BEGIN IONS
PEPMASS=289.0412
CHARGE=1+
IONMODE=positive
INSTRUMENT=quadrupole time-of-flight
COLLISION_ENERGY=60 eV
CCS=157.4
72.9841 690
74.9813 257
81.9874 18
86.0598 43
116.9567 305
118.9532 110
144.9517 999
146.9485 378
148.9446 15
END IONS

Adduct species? [M+H]+. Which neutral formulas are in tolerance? C11H13ClN2O3S (+1.3 ppm), C6H14Cl2N6OS (+4.3 ppm), C10H10F2N4S2 (+8.4 ppm); 59 CHNOPSFCl formulas within 10 ppm. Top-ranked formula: C11H13ClN2O3S. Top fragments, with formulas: 144.9517 C5H2ClOS+; 116.9567 C4H2ClS+; 86.0598 C4H8NO+. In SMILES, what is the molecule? CNC(=O)C1CN(C(=O)c2ccc(Cl)s2)CCO1. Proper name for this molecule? 4-(5-chlorothiophene-2-carbonyl)-N-methylmorpholine-2-carboxamide.
